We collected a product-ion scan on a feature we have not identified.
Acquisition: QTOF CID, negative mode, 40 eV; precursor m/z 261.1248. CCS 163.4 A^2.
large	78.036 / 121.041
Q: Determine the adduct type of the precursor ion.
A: [M-H]-
Q: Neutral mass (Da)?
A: 262.1317
Q: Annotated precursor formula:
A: C14H17N2O3-
Q: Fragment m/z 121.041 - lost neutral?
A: C8H12O2
Q: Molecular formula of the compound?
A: C14H18N2O3
Q: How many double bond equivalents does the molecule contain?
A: 7
Q: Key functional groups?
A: carboxylic acid, amide, pyridine
Q: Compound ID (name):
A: 2-(pyridine-3-amido)cycloheptane-1-carboxylic acid
Q: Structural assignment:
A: O=C(NC1CCCCCC1C(=O)O)c1cccnc1
